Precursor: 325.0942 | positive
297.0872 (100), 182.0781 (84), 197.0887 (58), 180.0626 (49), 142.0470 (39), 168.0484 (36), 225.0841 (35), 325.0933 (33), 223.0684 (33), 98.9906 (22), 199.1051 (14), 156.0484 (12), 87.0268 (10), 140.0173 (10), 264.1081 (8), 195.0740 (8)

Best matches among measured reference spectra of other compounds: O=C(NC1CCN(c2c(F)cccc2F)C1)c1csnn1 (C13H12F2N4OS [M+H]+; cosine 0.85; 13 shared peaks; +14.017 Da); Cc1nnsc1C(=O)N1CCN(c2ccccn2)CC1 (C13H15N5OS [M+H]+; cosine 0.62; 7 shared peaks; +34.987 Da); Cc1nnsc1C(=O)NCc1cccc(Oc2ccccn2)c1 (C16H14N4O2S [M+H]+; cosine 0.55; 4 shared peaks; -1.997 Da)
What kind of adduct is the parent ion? [M+H]+
Formula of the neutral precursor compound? C14H14F2N4OS
PRECURSOR_FORMULA: C14H15F2N4OS+
Assigned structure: Cc1nnsc1C(=O)NC1CCN(c2ccc(F)cc2F)C1
Which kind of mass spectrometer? Bruker timsTOF Pro 2
Collision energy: 20 eV
